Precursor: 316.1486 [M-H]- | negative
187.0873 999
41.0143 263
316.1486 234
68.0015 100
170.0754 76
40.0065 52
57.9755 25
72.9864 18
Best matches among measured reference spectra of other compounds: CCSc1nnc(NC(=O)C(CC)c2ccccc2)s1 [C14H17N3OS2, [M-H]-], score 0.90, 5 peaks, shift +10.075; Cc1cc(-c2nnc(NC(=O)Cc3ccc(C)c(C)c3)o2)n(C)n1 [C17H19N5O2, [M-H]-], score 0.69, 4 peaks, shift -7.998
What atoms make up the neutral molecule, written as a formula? C17H23N3OS
Which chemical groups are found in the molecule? amide, benzene ring
Predicted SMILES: CC(C)(C)Cc1nnc(NC(=O)CCCc2ccccc2)s1
Instrument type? Orbitrap ID-X, MSn scans merged into one pseudo-MS2
CE: merged NCE 20/40/45/60
